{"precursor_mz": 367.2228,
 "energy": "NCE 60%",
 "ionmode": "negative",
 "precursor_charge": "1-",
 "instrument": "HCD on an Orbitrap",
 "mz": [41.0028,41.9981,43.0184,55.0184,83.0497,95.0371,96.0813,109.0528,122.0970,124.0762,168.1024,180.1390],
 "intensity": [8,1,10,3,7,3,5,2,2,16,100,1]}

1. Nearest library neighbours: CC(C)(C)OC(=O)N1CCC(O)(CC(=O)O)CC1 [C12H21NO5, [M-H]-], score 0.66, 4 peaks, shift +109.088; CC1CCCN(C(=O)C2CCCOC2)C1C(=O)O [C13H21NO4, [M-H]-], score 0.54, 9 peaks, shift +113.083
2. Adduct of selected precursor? [M-H]-
3. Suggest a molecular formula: C19H32N2O5
4. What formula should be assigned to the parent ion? C19H31N2O5-
5. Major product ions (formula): 168.1024 C9H14NO2-, 124.0762 C7H10NO-, 83.0497 C5H7O-, 43.0184 C2H3O-, 41.0028 C2HO-
6. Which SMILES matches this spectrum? O=C(O)C1CC2CCCCC2N1C(=O)C(C)NC(CCC)C(=O)OCC
7. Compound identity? Perindopril
